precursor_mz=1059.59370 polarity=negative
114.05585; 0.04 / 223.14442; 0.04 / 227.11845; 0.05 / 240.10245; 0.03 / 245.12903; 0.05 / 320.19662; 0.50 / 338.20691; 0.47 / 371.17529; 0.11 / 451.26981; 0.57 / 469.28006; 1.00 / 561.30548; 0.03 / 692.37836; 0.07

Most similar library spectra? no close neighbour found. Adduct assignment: [M+HCOO]-. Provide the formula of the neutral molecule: C58H78N8O8. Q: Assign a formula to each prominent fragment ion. 320.19662 C17H26N3O3-; 223.14442 C12H19N2O2-. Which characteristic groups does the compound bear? amide; secondary amine; benzene ring; pyrrolidine; alkyne. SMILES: C1CCCC(C(NC(=O)C(C)NC)C(=O)N2CCCC2C(=O)NC2c3ccccc3CC2OCC#CC#CCOC2Cc3ccccc3C2NC(=O)C2CCCN2C(=O)C(NC(=O)C(C)NC)C2CCCCC2)C1. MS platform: Orbitrap ID-X. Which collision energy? NCE 15%.
